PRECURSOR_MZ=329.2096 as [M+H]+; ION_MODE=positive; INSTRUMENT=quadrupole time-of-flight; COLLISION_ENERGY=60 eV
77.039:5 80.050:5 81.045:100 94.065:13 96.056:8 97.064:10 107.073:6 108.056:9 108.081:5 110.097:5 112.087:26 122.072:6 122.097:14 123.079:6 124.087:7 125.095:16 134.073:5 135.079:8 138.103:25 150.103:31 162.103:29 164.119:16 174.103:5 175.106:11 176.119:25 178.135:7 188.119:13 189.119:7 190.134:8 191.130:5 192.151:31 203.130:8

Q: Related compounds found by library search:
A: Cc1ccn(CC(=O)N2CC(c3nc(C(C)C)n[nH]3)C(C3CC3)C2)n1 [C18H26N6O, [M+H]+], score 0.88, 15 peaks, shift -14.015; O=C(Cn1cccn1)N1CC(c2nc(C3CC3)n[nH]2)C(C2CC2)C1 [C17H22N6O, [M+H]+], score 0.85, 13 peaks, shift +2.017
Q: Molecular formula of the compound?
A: C17H24N6O
Q: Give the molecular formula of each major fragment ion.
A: 192.151 C11H18N3+; 150.103 C8H12N3+; 81.045 C4H5N2+
Q: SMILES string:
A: CC(C)c1n[nH]c(C2CN(C(=O)Cn3cccn3)CC2C2CC2)n1
